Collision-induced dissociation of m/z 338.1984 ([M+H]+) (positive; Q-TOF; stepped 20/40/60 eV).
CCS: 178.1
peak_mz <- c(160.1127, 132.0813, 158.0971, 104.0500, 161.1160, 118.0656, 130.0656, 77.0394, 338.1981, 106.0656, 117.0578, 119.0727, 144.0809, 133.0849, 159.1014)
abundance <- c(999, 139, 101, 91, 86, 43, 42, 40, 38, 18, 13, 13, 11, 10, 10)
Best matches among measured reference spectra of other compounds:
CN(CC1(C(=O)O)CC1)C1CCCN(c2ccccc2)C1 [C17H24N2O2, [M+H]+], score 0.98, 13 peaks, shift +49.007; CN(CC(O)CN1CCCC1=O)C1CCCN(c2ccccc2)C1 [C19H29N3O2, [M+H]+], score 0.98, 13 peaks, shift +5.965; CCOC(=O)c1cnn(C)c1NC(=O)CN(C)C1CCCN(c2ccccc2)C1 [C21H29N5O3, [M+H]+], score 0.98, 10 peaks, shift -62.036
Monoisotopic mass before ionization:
337.1903
Which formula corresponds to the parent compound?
C19H23N5O
Peak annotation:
160.1127 C11H14N+; 158.0971 C11H12N+; 132.0813 C9H10N+; 130.0656 C9H8N+; 118.0656 C8H8N+; 104.0500 C7H6N+; 77.0394 C6H5+
Any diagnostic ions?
77.0394 = phenyl
Annotated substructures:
tertiary amine, aniline nitrogen, benzene ring, piperidine, pyrazole, pyrimidine
Best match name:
5-{[methyl(1-phenylpiperidin-3-yl)amino]methyl}-4H,7H-pyrazolo[1,5-a]pyrimidin-7-one
Putative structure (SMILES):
CN(Cc1cc(=O)n2nccc2[nH]1)C1CCCN(c2ccccc2)C1
